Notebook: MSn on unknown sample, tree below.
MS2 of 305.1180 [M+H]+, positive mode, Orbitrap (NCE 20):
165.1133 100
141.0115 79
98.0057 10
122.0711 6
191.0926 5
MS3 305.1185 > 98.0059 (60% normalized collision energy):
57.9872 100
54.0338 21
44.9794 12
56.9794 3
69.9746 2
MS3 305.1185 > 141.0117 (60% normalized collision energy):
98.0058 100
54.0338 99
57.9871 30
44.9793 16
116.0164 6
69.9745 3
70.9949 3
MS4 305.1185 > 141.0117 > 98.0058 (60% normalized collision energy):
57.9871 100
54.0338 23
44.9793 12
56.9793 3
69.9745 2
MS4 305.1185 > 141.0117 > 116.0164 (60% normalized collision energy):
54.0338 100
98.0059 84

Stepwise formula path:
C13H17N6OS+ -(C9H13N5O)-> C4H4NS+
C13H17N6OS+ -(C8H12N4)-> C5H5N2OS+ -(CHNO)-> C4H4NS+
Formula: C13H16N6OS
Smiles: O=C(NCc1nccs1)N1CCN(c2ncccn2)CC1
